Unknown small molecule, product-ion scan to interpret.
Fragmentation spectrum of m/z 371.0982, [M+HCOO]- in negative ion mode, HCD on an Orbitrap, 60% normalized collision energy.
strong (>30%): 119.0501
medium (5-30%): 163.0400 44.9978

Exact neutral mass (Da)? 326.1002
Composition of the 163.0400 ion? C9H7O3-
Motif-indicating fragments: 163.0400 = coumarate
Deduce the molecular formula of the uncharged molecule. C15H18O8
Exam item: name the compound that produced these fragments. 4-O-beta-D-glucosyl-4-coumaric acid
Connectivity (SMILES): O=C(O)C=Cc1ccc(OC2OC(CO)C(O)C(O)C2O)cc1
Which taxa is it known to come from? Ribes rubrum, Ribes nigrum, among others
